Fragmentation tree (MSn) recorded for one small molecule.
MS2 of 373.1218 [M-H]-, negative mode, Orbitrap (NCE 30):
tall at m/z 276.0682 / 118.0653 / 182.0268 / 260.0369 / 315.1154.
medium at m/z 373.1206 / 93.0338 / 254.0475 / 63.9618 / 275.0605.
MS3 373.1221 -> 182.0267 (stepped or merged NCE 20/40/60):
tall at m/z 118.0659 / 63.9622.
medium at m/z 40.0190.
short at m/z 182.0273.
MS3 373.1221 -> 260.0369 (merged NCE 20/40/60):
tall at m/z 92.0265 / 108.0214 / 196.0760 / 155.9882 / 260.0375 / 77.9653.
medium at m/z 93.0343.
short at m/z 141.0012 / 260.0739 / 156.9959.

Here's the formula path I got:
C19H21N2O4S- -(C11H13NO2)-> C8H8NO2S-
{"formula": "C19H22N2O4S", "smiles": "CC(NS(=O)(=O)c1ccc(OCC(=O)NC2CC2)cc1)c1ccccc1"}
